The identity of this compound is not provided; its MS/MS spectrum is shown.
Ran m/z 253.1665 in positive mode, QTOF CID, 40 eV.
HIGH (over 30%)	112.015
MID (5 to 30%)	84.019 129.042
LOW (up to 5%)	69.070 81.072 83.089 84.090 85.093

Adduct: [M+H]+
Formula: C12H20N4O2
Smiles: O=C(NCC1CCCCCCC1)c1nc(=O)[nH][nH]1
